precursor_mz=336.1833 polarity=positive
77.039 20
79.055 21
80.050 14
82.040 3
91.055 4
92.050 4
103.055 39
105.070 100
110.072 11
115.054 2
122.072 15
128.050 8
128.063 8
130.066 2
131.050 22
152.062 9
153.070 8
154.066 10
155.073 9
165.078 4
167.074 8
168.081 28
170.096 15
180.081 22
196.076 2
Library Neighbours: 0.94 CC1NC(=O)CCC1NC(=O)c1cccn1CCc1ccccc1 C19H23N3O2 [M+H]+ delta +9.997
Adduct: [M+H]+
Neutral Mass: 335.1746
Candidate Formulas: C8H24ClF2N9O (-0.1 ppm), C13H26ClF4N3 (+2.6 ppm), C19H21N5O (+4.2 ppm), C11H25N7O3S (+6.2 ppm), C14H21F4N5 (+8.1 ppm); 25 CHNOPSFCl formulas within 10 ppm
Formula: C19H21N5O
Precursor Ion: C19H22N5O+
Fragments: 180.081 C13H10N+, 168.081 C12H10N+, 105.070 C8H9+, 103.055 C8H7+, 79.055 C6H7+
Smiles: O=C(NCc1nnc2n1CCC2)c1cccn1CCc1ccccc1
Instrument: Bruker timsTOF Pro 2
Collision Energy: 60 eV
